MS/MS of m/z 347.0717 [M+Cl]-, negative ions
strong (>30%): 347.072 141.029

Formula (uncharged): C18H17ClN2O. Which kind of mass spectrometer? Orbitrap ID-X. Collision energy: 15% (normalized).
